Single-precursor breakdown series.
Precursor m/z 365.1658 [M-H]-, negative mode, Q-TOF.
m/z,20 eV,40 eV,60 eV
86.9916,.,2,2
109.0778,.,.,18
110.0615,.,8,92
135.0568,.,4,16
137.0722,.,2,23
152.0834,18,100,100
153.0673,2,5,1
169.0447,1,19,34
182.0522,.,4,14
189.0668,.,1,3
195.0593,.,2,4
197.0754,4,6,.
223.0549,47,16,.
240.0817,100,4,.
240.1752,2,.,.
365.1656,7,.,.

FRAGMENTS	240.0817 C10H14N3O2S-; 223.0549 C10H11N2O2S-; 182.0522 C8H10N2OS-; 169.0447 C7H9N2OS-; 137.0722 C7H9N2O-; 135.0568 C7H7N2O-; 110.0615 C6H8NO-; 109.0778 C6H9N2-
FORMULA	C17H26N4O3S
SMILES	CCCc1cc(O)nc(SC(C)C(=O)NC(=O)NC2CCCCC2)n1
